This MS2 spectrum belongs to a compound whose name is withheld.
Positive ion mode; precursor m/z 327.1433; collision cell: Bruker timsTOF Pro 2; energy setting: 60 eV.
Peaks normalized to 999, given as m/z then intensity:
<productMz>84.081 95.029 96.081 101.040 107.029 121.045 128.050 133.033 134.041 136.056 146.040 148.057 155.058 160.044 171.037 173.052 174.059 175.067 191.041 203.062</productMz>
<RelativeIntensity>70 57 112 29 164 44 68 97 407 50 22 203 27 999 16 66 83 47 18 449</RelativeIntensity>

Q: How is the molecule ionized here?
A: [M+H]+
Q: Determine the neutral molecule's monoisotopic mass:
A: 326.1354
Q: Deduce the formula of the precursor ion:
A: C15H18F3N4O+
Q: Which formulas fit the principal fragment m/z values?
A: 175.067 C10H8FN2+, 174.059 C10H7FN2+, 134.041 C8H5FN+, 96.081 C6H10N+, 84.081 C5H10N+
Q: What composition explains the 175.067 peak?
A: C10H8FN2+
Q: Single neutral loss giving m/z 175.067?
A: C5H10F2N2O
Q: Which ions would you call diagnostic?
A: 84.081 = tetrahydropyridinium (piperidine type)
Q: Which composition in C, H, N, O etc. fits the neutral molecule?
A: C15H17F3N4O
Q: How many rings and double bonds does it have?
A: 8
Q: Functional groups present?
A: amide, tertiary amine, aniline nitrogen, nitrile, benzene ring, piperidine, trifluoromethyl
Q: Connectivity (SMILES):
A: NC(=O)CN1CCC(Nc2cc(C#N)ccc2C(F)(F)F)CC1
